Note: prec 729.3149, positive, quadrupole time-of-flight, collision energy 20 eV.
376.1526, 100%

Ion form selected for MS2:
[2M+Na]+
Which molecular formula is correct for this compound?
C21H23NO4
Assigned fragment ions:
376.1526 C21H23NNaO4+
